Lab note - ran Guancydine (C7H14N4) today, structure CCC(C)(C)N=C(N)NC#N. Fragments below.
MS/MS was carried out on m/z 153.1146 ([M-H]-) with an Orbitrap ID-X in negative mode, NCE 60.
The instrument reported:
mz:95.0611 int:13 [C5H7N2-]
mz:83.0359 int:6 [C2H3N4-]
mz:81.0454 int:4 [C4H5N2-]
mz:66.0093 int:9 [C2N3-]
mz:41.0141 int:100 [CHN2-]
mz:40.0063 int:3 [CN2-]
